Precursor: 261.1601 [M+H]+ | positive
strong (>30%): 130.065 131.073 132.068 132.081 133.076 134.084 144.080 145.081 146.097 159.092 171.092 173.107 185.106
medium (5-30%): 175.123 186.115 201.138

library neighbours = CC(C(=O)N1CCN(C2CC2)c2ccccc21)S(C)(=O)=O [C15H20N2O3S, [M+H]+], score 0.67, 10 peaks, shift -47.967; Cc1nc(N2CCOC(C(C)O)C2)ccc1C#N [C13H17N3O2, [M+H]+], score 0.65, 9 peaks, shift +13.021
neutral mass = 260.1525
candidate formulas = C15H20N2O2 (+1.3 ppm), C12H21FN2O3 (-3.1 ppm), C10H21ClN6 (+4.6 ppm); 8 CHNOPSFCl formulas within 10 ppm
formula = C15H20N2O2
fragments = 173.107 C11H13N2+; 159.092 C10H11N2+; 133.076 C8H9N2+
smiles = COC(C)C(=O)N1CCN(C2CC2)c2ccccc21
instrument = Bruker timsTOF Pro 2
collision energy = 40 eV
ccs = 157.0
